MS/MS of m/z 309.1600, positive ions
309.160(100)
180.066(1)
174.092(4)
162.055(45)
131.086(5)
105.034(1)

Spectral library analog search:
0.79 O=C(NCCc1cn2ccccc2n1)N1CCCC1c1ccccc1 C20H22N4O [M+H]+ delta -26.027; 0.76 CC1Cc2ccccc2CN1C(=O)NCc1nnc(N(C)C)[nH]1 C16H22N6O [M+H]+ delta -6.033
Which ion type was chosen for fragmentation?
[M+H]+
Which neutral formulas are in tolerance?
C19H20N2O2 (+0.8 ppm), C9H18F2N8O2 (+2.1 ppm), C13H26Cl2N4 (-2.4 ppm); 13 CHNOPSFCl formulas within 5 ppm
Formula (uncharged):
C19H20N2O2
Proper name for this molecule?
8-(3-phenylpyrrolidine-1-carbonyl)-3,4-dihydro-2H-1,4-benzoxazine
Enter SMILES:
O1CCNc2cccc(C(=O)N3CCC(c4ccccc4)C3)c21
Instrument:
Orbitrap ID-X
Which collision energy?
NCE 20%
